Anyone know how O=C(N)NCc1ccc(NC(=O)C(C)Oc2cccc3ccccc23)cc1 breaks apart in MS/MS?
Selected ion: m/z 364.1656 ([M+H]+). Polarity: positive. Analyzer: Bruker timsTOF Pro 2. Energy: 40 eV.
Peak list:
105.070 4
106.066 46 C7H8N+
120.081 8 C8H10N+
128.063 7 C10H8+
132.081 30 C9H10N+
133.089 34 C9H11N+
143.086 12 C11H11+
144.057 3 C8H6N3+
146.060 8 C9H8NO+
148.076 6 C9H10NO+
149.084 7 C9H11NO+
152.062 2 C12H8+
153.070 11 C12H9+
160.076 5 C10H10NO+
161.084 9 C10H11NO+
171.081 100 C12H11O+
CCS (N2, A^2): 196.9
